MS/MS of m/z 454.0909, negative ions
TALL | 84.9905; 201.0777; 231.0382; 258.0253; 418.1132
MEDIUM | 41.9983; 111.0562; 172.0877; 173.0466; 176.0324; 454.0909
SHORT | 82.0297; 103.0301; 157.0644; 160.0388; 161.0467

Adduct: [M+Cl]-
Neutral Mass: 419.1205
Candidate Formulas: C21H20ClF2N3O2 (+0.7 ppm), C14H22N5O8P (+2.1 ppm), C19H16F3N5O3 (+2.3 ppm), C21H17N5O5 (-3.5 ppm), C14H17ClF3N9O (+4.4 ppm); 98 CHNOPSFCl formulas within 5 ppm
Formula: C19H16F3N5O3
Fragments: 418.1132 C19H15F3N5O3-, 201.0777 C10H9N4O-, 176.0324 C7H5F3NO-, 173.0466 C8H5N4O-, 161.0467 C7H5N4O-, 84.9905 CF3O-, 41.9983 CNO-
Smiles: C1(n2c(-c3cccnc3)nn(CC(=O)Nc3ccc(OC(F)(F)F)cc3)c2=O)CC1
Instrument: Orbitrap ID-X, MSn scans merged into one pseudo-MS2
Collision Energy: NCE 15/20/40/60 merged
